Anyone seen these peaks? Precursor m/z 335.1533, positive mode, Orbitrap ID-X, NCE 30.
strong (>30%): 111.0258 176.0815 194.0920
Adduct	[M+H]+
Neutral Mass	334.1463
Formula	C16H22N4O2S
Fragments	194.0920 C9H12N3O2+; 176.0815 C9H10N3O+; 111.0258 C6H7S+
Smiles	Cc1ccc(CN(C)C(=O)Nc2cc(C3CCCO3)nn2C)s1
